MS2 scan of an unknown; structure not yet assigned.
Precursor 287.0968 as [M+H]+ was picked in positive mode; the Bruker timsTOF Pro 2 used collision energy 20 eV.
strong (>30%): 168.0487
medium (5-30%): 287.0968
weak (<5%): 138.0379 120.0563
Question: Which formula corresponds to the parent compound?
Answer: C14H14N4OS
Question: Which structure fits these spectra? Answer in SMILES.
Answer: N#Cc1cccnc1NCCc1nc2c(s1)COCC2
Question: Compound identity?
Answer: 2-[(2-{4H,6H,7H-pyrano[4,3-d][1,3]thiazol-2-yl}ethyl)amino]pyridine-3-carbonitrile
